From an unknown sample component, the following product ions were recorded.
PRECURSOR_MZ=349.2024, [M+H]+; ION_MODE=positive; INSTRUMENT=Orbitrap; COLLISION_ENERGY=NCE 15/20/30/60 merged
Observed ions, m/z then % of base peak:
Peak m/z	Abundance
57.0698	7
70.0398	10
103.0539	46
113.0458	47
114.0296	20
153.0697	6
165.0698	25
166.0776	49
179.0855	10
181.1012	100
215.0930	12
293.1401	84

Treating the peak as [M+H]+ leaves a neutral of 349.2024 - 1.0073 = 348.1951 Da.
Accurate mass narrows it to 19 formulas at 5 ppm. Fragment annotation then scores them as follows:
C21H24N4O +0.3 ppm, 95%
C11H22F2N10O +1.5 ppm, 92%
C18H25FN4O2 -3.0 ppm, 71%
C19H29N2O2P -4.4 ppm, 70%
C11H25FN10S -4.9 ppm, 81%
Since C21H24N4O explains more fragment intensity than any rival, it was chosen (+0.3 ppm, RDBE 12).
With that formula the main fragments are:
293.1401 C17H17N4O+, loss of butene (C4H8)
215.0930 C11H11N4O+, loss of C10H14
181.1012 C14H13+, loss of C7H12N4O
179.0855 C14H11+, loss of C7H14N4O
166.0776 C13H10+, loss of C8H15N4O
165.0698 C13H9+, loss of C8H16N4O
113.0458 C3H5N4O+, loss of C18H20
103.0539 C8H7+, loss of C13H18N4O
70.0398 C2H4N3+, loss of C19H21NO
Bond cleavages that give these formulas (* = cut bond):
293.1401 *n1cnc(C(=O)NCC(c2ccccc2)c2ccccc2)n1
181.1012 *CC(c1ccccc1)c1ccccc1
179.0855 *CC(c1ccccc1)c1ccccc1
166.0776 *C(c1ccccc1)c1ccccc1
The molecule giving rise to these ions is CC(C)(C)n1cnc(C(=O)NCC(c2ccccc2)c2ccccc2)n1 (C21H24N4O).
